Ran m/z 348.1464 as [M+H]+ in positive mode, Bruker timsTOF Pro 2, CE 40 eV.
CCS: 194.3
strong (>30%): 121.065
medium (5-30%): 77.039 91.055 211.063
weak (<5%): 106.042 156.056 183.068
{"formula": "C19H17N5O2", "smiles": "COc1cccc(CNC(=O)c2ccc(-n3ncc(C#N)c3N)cc2)c1"}
